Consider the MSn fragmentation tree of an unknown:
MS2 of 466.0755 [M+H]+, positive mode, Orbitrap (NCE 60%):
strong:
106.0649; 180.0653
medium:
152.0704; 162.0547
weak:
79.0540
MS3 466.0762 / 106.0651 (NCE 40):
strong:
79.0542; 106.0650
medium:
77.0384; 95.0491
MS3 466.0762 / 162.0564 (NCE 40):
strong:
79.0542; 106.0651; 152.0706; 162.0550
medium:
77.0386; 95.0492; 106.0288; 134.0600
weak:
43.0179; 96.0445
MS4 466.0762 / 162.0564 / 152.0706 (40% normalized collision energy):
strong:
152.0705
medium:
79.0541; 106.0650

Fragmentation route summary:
C23H21BrN3O3+, minus C16H13BrN2O3 gives C7H8N+
1. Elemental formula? C23H20BrN3O3
2. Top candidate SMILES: O=C(NCc1ccc(NC(=O)c2cc3c([nH]c2=O)CCC3)cc1)c1ccc(Br)cc1
